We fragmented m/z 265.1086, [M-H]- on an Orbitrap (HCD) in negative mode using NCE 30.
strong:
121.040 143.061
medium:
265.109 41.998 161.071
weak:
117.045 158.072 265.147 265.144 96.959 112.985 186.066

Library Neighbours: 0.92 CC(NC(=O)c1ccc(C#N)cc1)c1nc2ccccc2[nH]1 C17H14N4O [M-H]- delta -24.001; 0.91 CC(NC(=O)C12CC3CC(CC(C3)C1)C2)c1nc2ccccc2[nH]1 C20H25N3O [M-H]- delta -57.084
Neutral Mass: 266.1168
Candidate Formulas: C7H18N6O3S (-0.9 ppm), C8H11FN10 (+2.5 ppm), C7H15F5N4O (-2.7 ppm), C15H14N4O (-3.3 ppm), C7H16ClFN8 (-4.4 ppm); 11 CHNOPSFCl formulas within 5 ppm
Formula: C15H14N4O
Precursor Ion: C15H13N4O-
Fragments: 143.061 C9H7N2-, 121.040 C6H5N2O-, 41.998 CNO-
Smiles: CC(NC(=O)c1cccnc1)c1nc2ccccc2[nH]1
